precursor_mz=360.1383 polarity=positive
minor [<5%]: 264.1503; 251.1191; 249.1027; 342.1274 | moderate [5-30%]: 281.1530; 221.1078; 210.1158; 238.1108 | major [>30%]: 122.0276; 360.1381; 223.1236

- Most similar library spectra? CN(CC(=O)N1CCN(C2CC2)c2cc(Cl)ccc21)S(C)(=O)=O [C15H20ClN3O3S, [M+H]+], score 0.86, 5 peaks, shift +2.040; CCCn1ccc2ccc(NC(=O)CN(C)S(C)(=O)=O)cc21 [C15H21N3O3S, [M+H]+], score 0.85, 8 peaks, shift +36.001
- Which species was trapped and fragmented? [M+H]+
- How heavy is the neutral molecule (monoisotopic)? 359.1304
- Formulas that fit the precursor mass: C9H23FN7O3PS (+1.5 ppm), C18H21N3O3S (+1.8 ppm), C16H23FNO5P (+3.4 ppm), C11H15F6N7 (+4.8 ppm), C12H26NO9P (-9.7 ppm); 80 CHNOPSFCl formulas within 10 ppm
- Provide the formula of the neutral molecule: C18H21N3O3S
- Major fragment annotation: 281.1530 C17H19N3O+, 264.1503 C17H18N3+, 238.1108 C15H14N2O+, 223.1236 C15H15N2+, 221.1078 C15H13N2+, 122.0276 C3H8NO2S+
- Please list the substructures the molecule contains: amide; sulfonamide; benzene ring; indole
- What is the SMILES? CCn1c2ccccc2c2cc(NC(=O)CN(C)S(C)(=O)=O)ccc21
- Instrument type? Bruker timsTOF Pro 2
- Collision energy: 20 eV
- Collision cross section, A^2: 189.5
